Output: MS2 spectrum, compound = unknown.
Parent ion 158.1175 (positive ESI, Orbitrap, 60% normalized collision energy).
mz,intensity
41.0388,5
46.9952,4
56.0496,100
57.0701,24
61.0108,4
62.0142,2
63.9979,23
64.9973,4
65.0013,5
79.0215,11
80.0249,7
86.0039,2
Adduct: [M+H]+. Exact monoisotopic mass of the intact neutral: 157.1103. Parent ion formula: C8H16NO2+. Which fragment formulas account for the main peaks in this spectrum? 57.0701 C4H9+; 56.0496 C3H6N+; 41.0388 C3H5+. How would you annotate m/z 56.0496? C3H6N+. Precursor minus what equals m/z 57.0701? C4H7NO2. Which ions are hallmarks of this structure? 57.0701 = butyl cation. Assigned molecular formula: C8H15NO2. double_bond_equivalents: 2. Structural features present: carboxylic acid; tertiary amine. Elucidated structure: OC(=O)C1CCN1C(C)(C)C.
